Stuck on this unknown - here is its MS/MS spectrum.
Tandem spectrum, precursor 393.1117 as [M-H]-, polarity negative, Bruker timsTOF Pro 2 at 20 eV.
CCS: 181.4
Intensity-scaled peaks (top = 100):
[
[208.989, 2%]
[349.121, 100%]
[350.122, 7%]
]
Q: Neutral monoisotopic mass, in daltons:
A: 394.1174
Q: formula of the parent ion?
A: C16H20F3N2O4S-
Q: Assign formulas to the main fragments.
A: 349.121 C15H20F3N2O2S-
Q: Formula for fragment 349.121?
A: C15H20F3N2O2S-
Q: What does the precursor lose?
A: CO2 (carbon dioxide) to 349.121
Q: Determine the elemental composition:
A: C16H21F3N2O4S
Q: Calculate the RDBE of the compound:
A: 6
Q: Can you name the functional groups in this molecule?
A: carboxylic acid; tertiary amine; sulfonamide; benzene ring; pyrrolidine; trifluoromethyl
Q: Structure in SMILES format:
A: O=C(O)c1ccc(S(=O)(=O)N2CCC(CN(C)CC)C2)cc1C(F)(F)F
